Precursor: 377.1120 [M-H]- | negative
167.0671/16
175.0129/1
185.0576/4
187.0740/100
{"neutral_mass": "378.1191", "candidate_formulas": "C19H17F3N2O3 (+0.4 ppm), C15H16F2N8S (+1.6 ppm), C14H26ClF2O5P (+4.8 ppm), C19H20ClF5 (+5.0 ppm); 138 CHNOPSFCl formulas within 10 ppm", "formula": "C19H17F3N2O3", "smiles": "Cn1c(=O)oc2cc(NC(=O)C(C)(C)c3cccc(C(F)(F)F)c3)ccc21", "name": "2-methyl-N-(3-methyl-2-oxo-2,3-dihydro-1,3-benzoxazol-6-yl)-2-[3-(trifluoromethyl)phenyl]propanamide", "instrument": "Bruker timsTOF Pro 2", "collision_energy": "40 eV", "ccs": "200.8"}
